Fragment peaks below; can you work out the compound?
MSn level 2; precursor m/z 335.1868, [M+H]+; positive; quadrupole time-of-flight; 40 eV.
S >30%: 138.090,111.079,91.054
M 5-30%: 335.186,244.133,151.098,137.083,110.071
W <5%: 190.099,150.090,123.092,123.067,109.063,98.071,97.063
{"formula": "C20H22N4O", "smiles": "Cc1nnc2n1CCN(Cc1ccc(OCc3ccccc3)cc1)C2"}
